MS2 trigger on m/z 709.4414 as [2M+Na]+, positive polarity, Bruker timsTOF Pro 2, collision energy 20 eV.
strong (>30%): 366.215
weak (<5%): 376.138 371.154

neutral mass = 343.2260
formula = C20H29N3O2
fragments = 366.215 C20H29N3NaO2+
